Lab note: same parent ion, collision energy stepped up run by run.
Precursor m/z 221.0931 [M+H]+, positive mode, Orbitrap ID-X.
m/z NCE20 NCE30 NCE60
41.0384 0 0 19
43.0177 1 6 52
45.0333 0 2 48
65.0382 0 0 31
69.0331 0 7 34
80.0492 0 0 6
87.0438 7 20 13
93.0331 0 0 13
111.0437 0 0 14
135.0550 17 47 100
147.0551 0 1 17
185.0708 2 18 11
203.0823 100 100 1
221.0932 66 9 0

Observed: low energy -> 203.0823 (C11H11N2O2+) base peak; high energy -> 135.0550 (C7H7N2O+) base peak.
FORMULA: C11H12N2O3
SMILES: O=C(O)CCCNc1nc2ccccc2o1
